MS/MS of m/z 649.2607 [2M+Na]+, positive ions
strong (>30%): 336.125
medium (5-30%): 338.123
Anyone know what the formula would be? C15H23NO4S
Annotated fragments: 336.125 C15H23NNaO4S+
Instrument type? Bruker timsTOF Pro 2
CE: stepped 20/40/60 eV
Collision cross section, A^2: 261.6
